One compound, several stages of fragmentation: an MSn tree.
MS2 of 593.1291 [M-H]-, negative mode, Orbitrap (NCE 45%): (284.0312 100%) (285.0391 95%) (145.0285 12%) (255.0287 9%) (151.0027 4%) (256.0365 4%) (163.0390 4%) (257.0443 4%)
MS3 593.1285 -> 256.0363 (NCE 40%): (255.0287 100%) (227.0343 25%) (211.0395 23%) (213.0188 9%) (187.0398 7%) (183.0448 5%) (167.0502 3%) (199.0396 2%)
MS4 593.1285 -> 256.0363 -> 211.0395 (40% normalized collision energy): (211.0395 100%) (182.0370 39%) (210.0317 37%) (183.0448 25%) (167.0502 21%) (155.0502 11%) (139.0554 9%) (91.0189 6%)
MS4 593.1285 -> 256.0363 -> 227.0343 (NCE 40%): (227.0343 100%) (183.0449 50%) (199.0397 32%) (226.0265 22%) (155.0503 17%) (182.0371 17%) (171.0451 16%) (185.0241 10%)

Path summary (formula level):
C30H25O13- -(C16H17O8)-> C14H8O5- -(CHO2)-> C13H7O3-
C30H25O13- -(C16H17O8)-> C14H8O5- -(CHO)-> C13H7O4-
Formula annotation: C30H26O13. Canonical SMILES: c1(OC2OC(COC(=O)C=Cc3ccc(O)cc3)C(O)C(O)C2O)c(-c2ccc(O)cc2)oc2cc(O)cc(O)c2c1=O. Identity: Tiliroside. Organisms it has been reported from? Quercus ilex, Phlomoides spectabilis, Pteridium aquilinum and 43 more.
